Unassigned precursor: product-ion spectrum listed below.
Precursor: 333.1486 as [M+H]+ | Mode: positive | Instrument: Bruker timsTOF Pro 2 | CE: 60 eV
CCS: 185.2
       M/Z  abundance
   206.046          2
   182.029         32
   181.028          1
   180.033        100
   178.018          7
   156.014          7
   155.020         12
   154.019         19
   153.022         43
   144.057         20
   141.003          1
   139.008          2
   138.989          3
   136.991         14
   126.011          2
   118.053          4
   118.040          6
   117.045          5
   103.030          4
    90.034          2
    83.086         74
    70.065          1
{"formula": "C17H21ClN4O", "smiles": "N#Cc1cnc(N2CCN(C(=O)C3CCCCC3)CC2)c(Cl)c1"}
